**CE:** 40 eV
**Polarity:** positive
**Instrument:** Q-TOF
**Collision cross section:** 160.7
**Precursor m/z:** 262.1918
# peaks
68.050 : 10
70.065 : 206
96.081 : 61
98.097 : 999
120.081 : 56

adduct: [M+H]+
neutral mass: 261.1841
precursor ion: C15H24N3O+
fragments: 120.081 C8H10N+, 98.097 C6H12N+, 96.081 C6H10N+, 70.065 C4H8N+
diagnostic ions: 70.065 = pyrrolinium (proline/pyrrolidine immonium)
formula: C15H23N3O
rdbe: 6
groups: amide, secondary amine, tertiary amine, benzene ring, pyrrolidine
smiles: N1(C)CCCC1CNCc1ccc(C(=O)NC)cc1
name: N-methyl-4-({[(1-methylpyrrolidin-2-yl)methyl]amino}methyl)benzamide
